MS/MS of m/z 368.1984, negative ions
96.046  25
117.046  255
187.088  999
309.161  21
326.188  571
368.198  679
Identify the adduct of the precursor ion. [M-H]-. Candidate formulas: C21H27N3O3 (+1.2 ppm), C19H32NO4P (-3.3 ppm), C11H25F6N7 (-5.1 ppm); 46 CHNOPSFCl formulas within 10 ppm. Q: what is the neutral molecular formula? C21H27N3O3. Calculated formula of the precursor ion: C21H26N3O3-. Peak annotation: 326.188 C19H24N3O2-, 187.088 C11H11N2O-. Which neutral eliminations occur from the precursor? C2H2O (ketene) to 326.188. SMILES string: CC(=O)NC1(C(=O)Nc2cccc(-c3nc(C)c(C)o3)c2)CCC(C)CC1. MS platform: Bruker timsTOF Pro 2. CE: stepped 20/40/60 eV. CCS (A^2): 202.8.
